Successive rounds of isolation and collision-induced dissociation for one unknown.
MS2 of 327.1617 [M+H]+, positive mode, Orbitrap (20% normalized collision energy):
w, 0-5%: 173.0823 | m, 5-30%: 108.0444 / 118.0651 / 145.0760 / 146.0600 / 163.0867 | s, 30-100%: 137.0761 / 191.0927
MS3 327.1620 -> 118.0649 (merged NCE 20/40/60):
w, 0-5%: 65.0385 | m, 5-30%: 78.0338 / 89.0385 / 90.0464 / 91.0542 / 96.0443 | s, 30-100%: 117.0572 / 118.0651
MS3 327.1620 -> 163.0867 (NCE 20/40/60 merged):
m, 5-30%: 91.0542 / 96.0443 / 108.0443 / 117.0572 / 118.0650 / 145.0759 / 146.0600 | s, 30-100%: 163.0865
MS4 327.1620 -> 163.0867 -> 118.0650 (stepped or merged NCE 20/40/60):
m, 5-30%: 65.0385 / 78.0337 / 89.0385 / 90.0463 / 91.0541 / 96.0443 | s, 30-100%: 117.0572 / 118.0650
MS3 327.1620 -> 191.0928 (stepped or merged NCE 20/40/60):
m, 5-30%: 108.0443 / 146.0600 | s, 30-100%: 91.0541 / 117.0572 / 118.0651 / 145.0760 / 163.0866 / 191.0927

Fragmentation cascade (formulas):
C18H20FN4O+ -(C9H9F)-> C9H11N4O+
Question: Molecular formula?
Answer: C18H19FN4O
Question: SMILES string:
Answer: c1c(F)ccc(C(C)n2cc(CC(O)c3ccccn3)nn2)c1C
